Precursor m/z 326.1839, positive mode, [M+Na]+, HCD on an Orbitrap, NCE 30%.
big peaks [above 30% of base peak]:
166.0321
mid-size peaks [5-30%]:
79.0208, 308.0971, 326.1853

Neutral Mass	303.1947
Formula	C17H25N3O2
